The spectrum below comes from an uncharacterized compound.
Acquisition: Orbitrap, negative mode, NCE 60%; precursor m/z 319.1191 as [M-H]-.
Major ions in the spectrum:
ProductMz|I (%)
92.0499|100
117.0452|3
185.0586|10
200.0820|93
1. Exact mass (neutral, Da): 320.1273
2. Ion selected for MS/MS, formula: C18H15N4O2-
3. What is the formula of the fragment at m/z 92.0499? C6H6N-
4. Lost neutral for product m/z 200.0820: C7H5NO
5. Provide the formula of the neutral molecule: C18H16N4O2
6. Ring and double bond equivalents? 13
7. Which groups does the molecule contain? urea; benzene ring
8. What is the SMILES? Cn1nc(-c2cccc(NC(=O)Nc3ccccc3)c2)ccc1=O
